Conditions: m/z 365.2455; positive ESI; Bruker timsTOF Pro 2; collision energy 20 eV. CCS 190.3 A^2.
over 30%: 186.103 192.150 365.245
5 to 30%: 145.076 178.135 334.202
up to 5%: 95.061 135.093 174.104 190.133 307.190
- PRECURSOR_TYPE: [M+H]+
- Determine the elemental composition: C21H28N6
- Putative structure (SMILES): Cc1cccc2c(N(C)CC3CCCN(C)C3c3cnn(C)c3)ncnc12
